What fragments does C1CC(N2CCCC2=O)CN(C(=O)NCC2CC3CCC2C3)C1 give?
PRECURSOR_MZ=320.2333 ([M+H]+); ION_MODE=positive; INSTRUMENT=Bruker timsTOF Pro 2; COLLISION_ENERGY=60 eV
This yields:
67.0546 8 [C5H7+] | 69.0341 4 [C4H5O+] | 70.0654 4 [C4H8N+] | 82.0654 4 [C5H8N+] | 84.0811 100 [C5H10N+] | 86.0603 14 [C4H8NO+] | 96.0812 3 [C6H10N+] | 98.0604 12 [C5H8NO+] | 109.1014 3 [C8H13+] | 110.0605 10 [C6H8NO+] | 124.0759 5 [C7H10NO+] | 151.1234 3 [C9H15N2+] | 169.1336 7 [C9H17N2O+] | 195.1136 3 [C10H15N2O2+]
